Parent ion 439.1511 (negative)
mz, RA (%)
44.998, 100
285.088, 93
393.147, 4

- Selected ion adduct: [M+HCOO]-
- MONOISOTOPIC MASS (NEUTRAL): 394.1529
- Elemental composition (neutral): C22H22N2O5
- Ion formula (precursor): C23H23N2O7-
- Best-matching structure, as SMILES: O=C(NCC(=O)N1CCC2(CC1)OC(=O)c1ccccc12)OCc1ccccc1
- Instrument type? Orbitrap ID-X
- Energy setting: 15% (normalized)
